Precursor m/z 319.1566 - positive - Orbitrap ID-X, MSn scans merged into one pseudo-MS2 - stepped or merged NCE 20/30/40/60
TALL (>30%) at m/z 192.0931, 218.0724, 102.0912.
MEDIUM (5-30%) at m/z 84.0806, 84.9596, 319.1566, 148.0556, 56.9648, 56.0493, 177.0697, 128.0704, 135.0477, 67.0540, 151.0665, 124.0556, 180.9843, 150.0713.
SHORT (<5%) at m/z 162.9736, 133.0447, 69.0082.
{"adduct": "[M+H]+", "formula": "C16H19FN4O2", "groups": "alcohol, urea, benzene ring, pyrrolidine, pyrazole, aryl fluoride", "smiles": "c1cc(F)ccc1-c1cc(NC(=O)N2CCCC2CO)nn1C"}
